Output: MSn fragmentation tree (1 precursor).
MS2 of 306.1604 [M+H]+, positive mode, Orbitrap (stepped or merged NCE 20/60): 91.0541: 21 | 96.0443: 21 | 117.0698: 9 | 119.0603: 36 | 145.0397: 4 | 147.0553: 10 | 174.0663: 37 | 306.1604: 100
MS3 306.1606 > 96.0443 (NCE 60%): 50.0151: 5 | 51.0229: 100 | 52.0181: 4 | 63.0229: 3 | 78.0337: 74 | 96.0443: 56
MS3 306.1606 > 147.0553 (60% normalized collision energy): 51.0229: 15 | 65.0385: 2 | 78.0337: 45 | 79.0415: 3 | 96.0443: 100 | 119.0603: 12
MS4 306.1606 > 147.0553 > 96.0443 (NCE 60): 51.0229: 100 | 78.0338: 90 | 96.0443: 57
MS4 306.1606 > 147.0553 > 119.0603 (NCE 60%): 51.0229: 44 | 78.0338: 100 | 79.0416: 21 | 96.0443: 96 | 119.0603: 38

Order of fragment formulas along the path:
C19H20N3O+ -(C14H14N2)-> C5H6NO+
C19H20N3O+ -(C11H13N)-> C8H7N2O+ -(C3HN)-> C5H6NO+
C19H20N3O+ -(C11H13N)-> C8H7N2O+ -(CO)-> C7H7N2+
{"formula": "C19H19N3O", "smiles": "O=C(c1cnc2ccccn12)N1CCC(Cc2ccccc2)C1"}
